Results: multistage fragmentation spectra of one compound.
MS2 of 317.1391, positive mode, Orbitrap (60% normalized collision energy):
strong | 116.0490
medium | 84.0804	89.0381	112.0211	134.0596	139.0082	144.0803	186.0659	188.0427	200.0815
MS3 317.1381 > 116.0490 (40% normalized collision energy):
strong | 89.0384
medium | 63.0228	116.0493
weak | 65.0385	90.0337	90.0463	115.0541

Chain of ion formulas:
C19H17N4O+ -(C11H11N3O)-> C8H6N+
{"adduct": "[M+H]+", "formula": "C19H16N4O", "smiles": "N#Cc1ccccc1Cn1nc(C2CC2)n(-c2ccccc2)c1=O"}
